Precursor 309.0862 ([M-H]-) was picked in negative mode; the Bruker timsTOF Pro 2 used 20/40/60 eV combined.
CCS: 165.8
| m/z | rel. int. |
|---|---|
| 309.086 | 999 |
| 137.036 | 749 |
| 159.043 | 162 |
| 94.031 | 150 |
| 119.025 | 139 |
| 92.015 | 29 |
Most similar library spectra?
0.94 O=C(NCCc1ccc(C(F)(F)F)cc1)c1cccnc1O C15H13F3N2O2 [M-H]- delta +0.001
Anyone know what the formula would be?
C15H13F3N2O2
Name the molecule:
2-hydroxy-N-{2-[2-(trifluoromethyl)phenyl]ethyl}pyridine-3-carboxamide
Output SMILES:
O=C(NCCc1ccccc1C(F)(F)F)c1cccnc1O
